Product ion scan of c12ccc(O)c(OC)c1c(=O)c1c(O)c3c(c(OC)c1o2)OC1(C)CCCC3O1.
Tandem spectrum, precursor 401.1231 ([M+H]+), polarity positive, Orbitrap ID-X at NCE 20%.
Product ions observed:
401.1235 100 C21H21O8+
343.0815 71 C18H15O7+
317.0660 20 C16H13O7+
331.0815 16 C17H15O7+
383.1131 7 C21H19O7+
